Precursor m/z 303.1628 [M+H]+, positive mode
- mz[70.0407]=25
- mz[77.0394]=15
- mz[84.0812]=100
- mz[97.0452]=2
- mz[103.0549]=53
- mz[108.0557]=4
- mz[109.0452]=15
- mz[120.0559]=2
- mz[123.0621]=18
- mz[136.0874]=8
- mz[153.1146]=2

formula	C16H19FN4O
fragments	136.0874 C7H10N3+; 123.0621 C8H8F+; 109.0452 C7H6F+; 108.0557 C5H6N3+; 84.0812 C5H10N+; 70.0407 C2H4N3+
smiles	O=C(CCc1cccc(F)c1)N1CCCCC1c1nc[nH]n1
name	3-(3-fluorophenyl)-1-[2-(1H-1,2,4-triazol-3-yl)piperidin-1-yl]propan-1-one
instrument	Bruker timsTOF Pro 2
collision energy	60 eV
